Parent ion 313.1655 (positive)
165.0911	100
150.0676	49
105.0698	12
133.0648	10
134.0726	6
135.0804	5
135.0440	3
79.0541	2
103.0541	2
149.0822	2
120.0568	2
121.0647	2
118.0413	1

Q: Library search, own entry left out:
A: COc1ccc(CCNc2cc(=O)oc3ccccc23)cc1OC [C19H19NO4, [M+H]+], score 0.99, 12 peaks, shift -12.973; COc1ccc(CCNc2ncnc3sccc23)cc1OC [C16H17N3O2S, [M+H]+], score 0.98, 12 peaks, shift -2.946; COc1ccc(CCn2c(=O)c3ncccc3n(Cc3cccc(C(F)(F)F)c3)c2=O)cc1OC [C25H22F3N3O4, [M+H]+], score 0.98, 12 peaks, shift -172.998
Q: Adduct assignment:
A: [M+H]+
Q: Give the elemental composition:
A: C17H20N4O2
Q: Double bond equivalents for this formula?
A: 10
Q: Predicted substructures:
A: methoxy; benzene ring; pyrazole
Q: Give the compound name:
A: N-[2-(3,4-dimethoxyphenyl)ethyl]-2-methylpyrazolo[1,5-a]pyrazin-4-amine
Q: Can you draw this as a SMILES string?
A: COc1ccc(CCNc2nccn3nc(C)cc23)cc1OC
Q: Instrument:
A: Orbitrap ID-X
Q: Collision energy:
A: NCE 45%
